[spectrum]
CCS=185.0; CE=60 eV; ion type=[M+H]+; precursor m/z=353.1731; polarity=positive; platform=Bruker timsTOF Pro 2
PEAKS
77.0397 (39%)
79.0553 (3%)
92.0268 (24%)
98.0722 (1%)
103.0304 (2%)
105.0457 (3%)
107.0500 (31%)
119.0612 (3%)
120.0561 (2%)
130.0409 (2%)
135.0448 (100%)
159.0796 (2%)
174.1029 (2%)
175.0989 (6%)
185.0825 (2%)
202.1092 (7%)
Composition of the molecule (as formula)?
C18H20N6O2
Which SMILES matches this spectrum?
CCc1nc(C2CN(C(=O)c3ccc(OC)cc3)Cc3cn[nH]c32)n[nH]1
